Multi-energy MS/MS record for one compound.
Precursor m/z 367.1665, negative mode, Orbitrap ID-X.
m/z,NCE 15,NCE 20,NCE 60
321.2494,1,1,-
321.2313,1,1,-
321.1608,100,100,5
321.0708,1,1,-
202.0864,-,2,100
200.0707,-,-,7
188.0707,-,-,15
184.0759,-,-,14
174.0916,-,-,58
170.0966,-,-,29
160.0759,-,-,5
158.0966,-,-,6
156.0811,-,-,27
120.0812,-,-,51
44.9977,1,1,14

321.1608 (C20H21N2O2-) dominates at low energy and 202.0864 (C12H12NO2-) at high energy.
Question: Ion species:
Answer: [M+HCOO]-
Question: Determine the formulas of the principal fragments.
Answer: 321.1608 C20H21N2O2-; 202.0864 C12H12NO2-; 188.0707 C11H10NO2-; 184.0759 C12H10NO-; 174.0916 C11H12NO-; 170.0966 C12H12N-; 156.0811 C11H10N-; 120.0812 C8H10N-
Question: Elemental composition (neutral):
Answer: C20H22N2O2
Question: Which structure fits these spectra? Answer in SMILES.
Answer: Cc1cccc(C)c1NC(=O)C1CC(=O)N(Cc2ccccc2)C1
